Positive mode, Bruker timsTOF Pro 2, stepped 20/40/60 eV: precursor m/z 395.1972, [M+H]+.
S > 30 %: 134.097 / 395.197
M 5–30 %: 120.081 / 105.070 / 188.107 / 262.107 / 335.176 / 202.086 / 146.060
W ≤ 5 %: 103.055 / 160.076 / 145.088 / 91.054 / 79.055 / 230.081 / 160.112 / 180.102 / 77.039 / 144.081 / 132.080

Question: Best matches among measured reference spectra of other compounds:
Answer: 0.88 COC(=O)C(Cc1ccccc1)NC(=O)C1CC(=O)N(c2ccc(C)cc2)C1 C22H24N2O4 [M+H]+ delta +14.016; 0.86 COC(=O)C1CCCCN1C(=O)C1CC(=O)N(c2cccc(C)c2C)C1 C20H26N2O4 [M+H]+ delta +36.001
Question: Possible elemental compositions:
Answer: C23H26N2O4 (+1.7 ppm), C20H30ClF3O2 (+3.2 ppm), C18H32FO6P (-5.4 ppm), C12H28F2N4O8 (+6.1 ppm), C14H25F3N8S (+6.2 ppm); 90 CHNOPSFCl formulas within 10 ppm
Question: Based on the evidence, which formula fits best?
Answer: C23H26N2O4
Question: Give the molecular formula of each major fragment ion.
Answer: 262.107 C14H16NO4+; 188.107 C12H14NO+; 134.097 C9H12N+; 120.081 C8H10N+; 105.070 C8H9+
Question: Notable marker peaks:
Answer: 120.081 = phenylalanine immonium; 91.054 = benzyl/tropylium
Question: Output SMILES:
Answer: COC(=O)C(Cc1ccccc1)NC(=O)C1CC(=O)N(c2cccc(C)c2C)C1
